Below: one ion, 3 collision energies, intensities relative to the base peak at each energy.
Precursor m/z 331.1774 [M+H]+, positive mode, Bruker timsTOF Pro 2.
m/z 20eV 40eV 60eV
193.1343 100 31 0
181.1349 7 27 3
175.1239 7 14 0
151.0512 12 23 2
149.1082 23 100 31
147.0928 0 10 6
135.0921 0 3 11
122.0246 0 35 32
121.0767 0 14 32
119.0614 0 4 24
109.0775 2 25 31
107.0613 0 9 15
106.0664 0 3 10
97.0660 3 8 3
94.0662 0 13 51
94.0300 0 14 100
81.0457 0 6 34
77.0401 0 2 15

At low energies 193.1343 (C11H17N2O+) dominates the spectrum; 94.0300 (C5H4NO+) does so at high energies.
Identify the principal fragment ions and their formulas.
193.1343 C11H17N2O+, 181.1349 C10H17N2O+, 175.1239 C11H15N2+, 151.0512 C7H7N2O2+, 149.1082 C9H13N2+, 147.0928 C9H11N2+, 135.0921 C8H11N2+, 122.0246 C6H4NO2+
What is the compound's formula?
C17H22N4O3
SMILES:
n1cc(C2OCCCC2CNC(=O)c2ncccc2O)cn1CC
